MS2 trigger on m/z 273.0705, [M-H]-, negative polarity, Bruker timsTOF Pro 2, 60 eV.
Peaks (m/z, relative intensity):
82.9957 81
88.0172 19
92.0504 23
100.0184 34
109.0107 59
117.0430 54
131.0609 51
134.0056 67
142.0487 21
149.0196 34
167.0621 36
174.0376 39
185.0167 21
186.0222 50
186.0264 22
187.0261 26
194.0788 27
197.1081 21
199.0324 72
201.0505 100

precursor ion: C14H13N2O2S-
formula: C14H14N2O2S
smiles: CC(C)c1nc(C=Cc2cccs2)ncc1C(=O)O
